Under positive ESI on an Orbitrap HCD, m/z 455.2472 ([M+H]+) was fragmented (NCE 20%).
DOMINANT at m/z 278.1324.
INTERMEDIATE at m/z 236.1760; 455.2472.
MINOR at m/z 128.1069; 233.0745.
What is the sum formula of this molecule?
C25H34N4O2S
Please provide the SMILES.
C(=O)(NC(=S)Nc1ccc(NC(=O)CCCCN(C)C)cc1)c1ccc(C(C)(C)C)cc1
Proper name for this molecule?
Tenovin-6
